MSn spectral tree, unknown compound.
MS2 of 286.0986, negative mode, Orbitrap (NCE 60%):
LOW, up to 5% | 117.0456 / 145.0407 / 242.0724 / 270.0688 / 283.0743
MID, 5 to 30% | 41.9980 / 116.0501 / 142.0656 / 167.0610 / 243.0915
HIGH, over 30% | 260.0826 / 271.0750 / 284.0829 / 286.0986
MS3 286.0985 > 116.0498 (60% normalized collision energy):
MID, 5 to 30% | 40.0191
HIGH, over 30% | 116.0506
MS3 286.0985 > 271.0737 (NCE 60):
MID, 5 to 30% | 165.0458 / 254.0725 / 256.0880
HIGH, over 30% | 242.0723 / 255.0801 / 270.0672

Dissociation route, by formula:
C18H12N3O- -(C10H6N2O)-> C8H6N-
C18H12N3O- -(CH3)-> C17H9N3O-
Adduct: [M-H]-
Formula: C18H13N3O
Class: Organoheterocyclic compounds / Indoles and derivatives
Smiles: O=c1c2cnccc2cc2n1CCc1c-2[nH]c2ccccc12
Name: Parvine
